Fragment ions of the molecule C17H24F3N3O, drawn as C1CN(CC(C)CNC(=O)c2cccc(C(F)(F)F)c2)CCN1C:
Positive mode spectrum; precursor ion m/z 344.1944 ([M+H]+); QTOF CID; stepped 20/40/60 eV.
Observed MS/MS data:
-----
129.1032 (3%)
145.0258 (24%)
145.1039 (2%)
173.0211 (100%)
174.0907 (2%)
190.0526 (2%)
244.0939 (26%)
246.1010 (3%)
344.1950 (83%)
-----
Ion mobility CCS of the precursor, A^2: 180.5
